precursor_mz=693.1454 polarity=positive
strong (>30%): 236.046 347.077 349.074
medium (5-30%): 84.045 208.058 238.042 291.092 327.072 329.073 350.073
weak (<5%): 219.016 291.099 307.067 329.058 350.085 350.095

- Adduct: [2M+H]+
- Molecular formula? C15H14ClF3N2O2
- Determine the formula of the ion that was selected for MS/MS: C30H29Cl2F6N4O4+
- Key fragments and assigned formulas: 84.045 C4H6NO+
- Give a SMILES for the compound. O=C1CCC(C(=O)NC2(c3cc(C(F)(F)F)ccc3Cl)CC2)N1
- MS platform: Bruker timsTOF Pro 2
- Energy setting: 40 eV
- CCS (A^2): 230.9
